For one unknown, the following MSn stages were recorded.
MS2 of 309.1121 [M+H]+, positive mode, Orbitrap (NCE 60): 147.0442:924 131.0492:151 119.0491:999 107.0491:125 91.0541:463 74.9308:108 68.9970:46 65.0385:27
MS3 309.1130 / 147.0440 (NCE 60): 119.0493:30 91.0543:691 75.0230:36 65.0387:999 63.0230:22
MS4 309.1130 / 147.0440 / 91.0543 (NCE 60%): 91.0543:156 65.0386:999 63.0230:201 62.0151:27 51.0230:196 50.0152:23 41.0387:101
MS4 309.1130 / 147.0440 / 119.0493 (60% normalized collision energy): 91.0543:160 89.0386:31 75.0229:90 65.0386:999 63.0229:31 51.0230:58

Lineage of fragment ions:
C19H17O4+, minus C10H10O2 gives C9H7O2+, minus C2O2 gives C7H7+
C19H17O4+, minus C10H10O2 gives C9H7O2+, minus CO gives C8H7O+
Formula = C19H16O4
Class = Diarylheptanoids / Linear diarylheptanoids
Np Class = Shikimates and Phenylpropanoids > Diarylheptanoids
Smiles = O=C(C=Cc1ccc(O)cc1)CC(=O)C=Cc1ccc(O)cc1
Name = Bisdemethoxycurcumin
